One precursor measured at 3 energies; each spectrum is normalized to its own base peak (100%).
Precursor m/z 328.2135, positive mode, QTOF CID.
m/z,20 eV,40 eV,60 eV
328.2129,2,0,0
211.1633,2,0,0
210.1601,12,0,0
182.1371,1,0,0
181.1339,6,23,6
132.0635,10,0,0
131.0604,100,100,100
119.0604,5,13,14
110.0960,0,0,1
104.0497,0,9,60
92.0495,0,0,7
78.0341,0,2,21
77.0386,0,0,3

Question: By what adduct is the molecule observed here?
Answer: [M+H]+
Question: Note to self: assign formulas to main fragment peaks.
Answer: 210.1601 C11H20N3O+, 181.1339 C10H17N2O+, 131.0604 C8H7N2+, 119.0604 C7H7N2+, 104.0497 C7H6N+, 78.0341 C5H4N+
Question: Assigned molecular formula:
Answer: C18H25N5O
Question: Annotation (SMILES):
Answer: CN1CCCC2(CCN(C(=O)NCc3cnn4ccccc34)C2)C1
